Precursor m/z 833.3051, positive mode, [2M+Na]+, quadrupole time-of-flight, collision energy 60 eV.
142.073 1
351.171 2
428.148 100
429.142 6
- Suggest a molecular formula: C24H23NO5
- Rings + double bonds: 14
